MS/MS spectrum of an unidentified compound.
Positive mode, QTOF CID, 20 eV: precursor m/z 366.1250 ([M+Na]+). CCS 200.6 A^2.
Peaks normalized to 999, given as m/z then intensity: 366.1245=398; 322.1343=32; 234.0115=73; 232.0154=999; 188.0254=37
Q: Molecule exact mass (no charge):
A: 343.1354
Q: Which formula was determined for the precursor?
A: C18H21N3NaO2S+
Q: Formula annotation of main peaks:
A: 322.1343 C17H21N3NaS+, 232.0154 C8H7N3NaO2S+, 188.0254 C7H7N3NaS+
Q: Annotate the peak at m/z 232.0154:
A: C8H7N3NaO2S+
Q: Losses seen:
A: CO2 (carbon dioxide) to 322.1343
Q: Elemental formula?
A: C18H21N3O2S
Q: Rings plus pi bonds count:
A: 10
Q: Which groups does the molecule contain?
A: ester; pyrazole; thiazole
Q: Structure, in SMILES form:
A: Cn1cc(-c2nc(C(=O)OCC3=CCC4CC3C4(C)C)cs2)cn1
